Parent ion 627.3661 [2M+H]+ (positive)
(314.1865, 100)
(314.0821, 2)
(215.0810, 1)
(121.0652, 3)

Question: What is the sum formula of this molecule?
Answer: C18H23N3O2
Question: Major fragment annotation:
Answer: 314.1865 C18H24N3O2+; 121.0652 C8H9O+
Question: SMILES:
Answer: CCC1(C)CN(C(=O)c2cnn(Cc3ccc(OC)cc3)c2)C1
Question: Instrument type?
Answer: Bruker timsTOF Pro 2
Question: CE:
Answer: 40 eV
Question: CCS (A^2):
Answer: 249.7
